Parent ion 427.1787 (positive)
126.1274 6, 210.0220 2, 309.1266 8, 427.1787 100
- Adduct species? [M+H]+
- Provide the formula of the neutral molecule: C22H26N4O3S
- Parent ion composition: C22H27N4O3S+
- Assign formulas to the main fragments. 126.1274 C8H16N+
- Which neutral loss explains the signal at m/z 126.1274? C14H11N3O3S
- SMILES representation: o1nc(-c2ccccc2)nc1-c1ccccc1S(=O)(=O)NCCN1CCC(C)CC1
- Chemical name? N-[2-(4-METHYLPIPERIDIN-1-YL)ETHYL]-2-(3-PHENYL-1,2,4-OXADIAZOL-5-YL)BENZENE-1-SULFONAMIDE
- Which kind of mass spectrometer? Orbitrap ID-X
- Which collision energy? NCE 20%
